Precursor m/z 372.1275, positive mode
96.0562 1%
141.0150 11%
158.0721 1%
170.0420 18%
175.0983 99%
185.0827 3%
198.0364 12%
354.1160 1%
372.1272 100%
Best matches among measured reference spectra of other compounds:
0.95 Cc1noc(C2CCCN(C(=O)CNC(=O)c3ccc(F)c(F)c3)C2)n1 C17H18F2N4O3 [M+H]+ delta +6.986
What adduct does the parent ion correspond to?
[M+H]+
What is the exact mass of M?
371.1194
What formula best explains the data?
C18H15F2N5O2
What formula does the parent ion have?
C18H16F2N5O2+
Label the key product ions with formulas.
198.0364 C9H6F2NO2+, 175.0983 C9H11N4+, 170.0420 C8H6F2NO+
How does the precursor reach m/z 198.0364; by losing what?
C9H10N4
Substructures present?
amide, benzene ring, pyridine, pyrazole, aryl fluoride
Connectivity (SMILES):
O=C(CNC(=O)c1cc(F)cc(F)c1)Nc1cnn(Cc2ccncc2)c1
Which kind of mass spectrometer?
Bruker timsTOF Pro 2
Energy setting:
20 eV
CCS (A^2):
199.3
